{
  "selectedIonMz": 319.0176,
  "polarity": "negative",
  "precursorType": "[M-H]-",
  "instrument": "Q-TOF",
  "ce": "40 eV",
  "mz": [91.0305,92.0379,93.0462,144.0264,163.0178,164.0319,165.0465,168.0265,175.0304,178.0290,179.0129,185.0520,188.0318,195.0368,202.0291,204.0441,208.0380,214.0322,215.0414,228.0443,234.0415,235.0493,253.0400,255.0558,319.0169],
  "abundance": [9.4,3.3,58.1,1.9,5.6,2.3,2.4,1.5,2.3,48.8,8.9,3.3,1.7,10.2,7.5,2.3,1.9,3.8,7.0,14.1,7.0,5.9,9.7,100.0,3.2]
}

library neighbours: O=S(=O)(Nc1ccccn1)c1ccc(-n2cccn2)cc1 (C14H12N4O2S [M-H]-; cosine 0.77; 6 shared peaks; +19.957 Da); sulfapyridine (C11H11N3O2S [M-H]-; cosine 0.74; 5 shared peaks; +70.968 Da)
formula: C12H8F4N2O2S
fragments: 163.0178 C7H3F4-; 93.0462 C5H5N2-; 92.0379 C5H4N2-; 91.0305 C5H3N2-
smiles: O=S(=O)(Nc1ccccn1)c1ccc(F)c(C(F)(F)F)c1
